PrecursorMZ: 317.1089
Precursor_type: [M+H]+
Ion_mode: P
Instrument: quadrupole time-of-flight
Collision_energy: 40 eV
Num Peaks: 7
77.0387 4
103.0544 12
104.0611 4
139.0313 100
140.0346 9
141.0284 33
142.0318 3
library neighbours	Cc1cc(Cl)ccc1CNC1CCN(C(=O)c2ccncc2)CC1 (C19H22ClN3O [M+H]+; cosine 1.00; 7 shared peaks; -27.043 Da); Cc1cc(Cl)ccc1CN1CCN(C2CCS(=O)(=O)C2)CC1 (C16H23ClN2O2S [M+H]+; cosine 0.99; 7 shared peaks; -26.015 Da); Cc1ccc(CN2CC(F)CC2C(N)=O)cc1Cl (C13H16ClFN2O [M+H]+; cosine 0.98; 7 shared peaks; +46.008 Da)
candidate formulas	C14H21ClN2O2S (+1.3 ppm), C9H22Cl2N6S (+4.0 ppm), C11H19ClF2N2O4 (+4.7 ppm), C12H17F5N2S (-5.2 ppm), C14H18ClFN2O3 (+8.3 ppm); 61 CHNOPSFCl formulas within 10 ppm
formula	C14H21ClN2O2S
groups	tertiary amine; sulfonamide; benzene ring; pyrrolidine; aryl chloride
smiles	CCNS(=O)(=O)C1CCN(Cc2ccc(C)c(Cl)c2)C1
